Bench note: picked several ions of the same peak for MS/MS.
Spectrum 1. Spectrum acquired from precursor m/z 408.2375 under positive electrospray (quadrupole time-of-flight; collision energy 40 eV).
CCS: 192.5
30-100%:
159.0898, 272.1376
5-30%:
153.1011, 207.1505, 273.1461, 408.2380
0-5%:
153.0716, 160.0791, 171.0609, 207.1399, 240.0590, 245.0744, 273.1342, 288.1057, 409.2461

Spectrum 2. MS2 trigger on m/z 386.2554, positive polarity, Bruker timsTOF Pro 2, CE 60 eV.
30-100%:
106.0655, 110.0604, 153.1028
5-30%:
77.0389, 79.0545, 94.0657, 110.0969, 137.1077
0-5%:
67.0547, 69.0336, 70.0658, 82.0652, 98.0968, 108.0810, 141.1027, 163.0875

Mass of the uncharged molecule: 385.2483 from 408.2375 as [M+Na]+; 385.2481 from 386.2554 as [M+H]+.
{"formula": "C21H31N5O2", "fragments": "from the [M+H]+ precursor, 153.1028 C8H13N2O+, 137.1077 C8H13N2+, 110.0604 C6H8NO+, 106.0655 C7H8N+, 79.0545 C6H7+", "smiles": "Cc1ccc(CN(C)C(=O)NCC2CCN(Cc3nc(C)c(C)o3)CC2)nc1"}
